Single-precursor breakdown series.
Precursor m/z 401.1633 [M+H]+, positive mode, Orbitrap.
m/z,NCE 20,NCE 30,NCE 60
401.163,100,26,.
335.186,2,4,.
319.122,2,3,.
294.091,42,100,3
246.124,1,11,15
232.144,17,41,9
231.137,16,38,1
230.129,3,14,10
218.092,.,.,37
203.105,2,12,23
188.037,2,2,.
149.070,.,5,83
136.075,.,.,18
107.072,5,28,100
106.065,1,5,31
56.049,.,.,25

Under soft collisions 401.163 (C20H25N4O3S+) leads; under hard collisions 107.072 (C7H9N+) leads.
Q: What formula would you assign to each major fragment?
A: 294.091 C13H16N3O3S+; 232.144 C13H18N3O+; 230.129 C13H16N3O+; 203.105 C11H13N3O+; 107.072 C7H9N+; 106.065 C7H8N+
Q: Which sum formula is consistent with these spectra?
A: C20H24N4O3S
Q: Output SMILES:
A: Cc1ccc(NS(=O)(=O)c2c(-c3nc(C4CCC4)no3)c(C)n(C)c2C)cc1
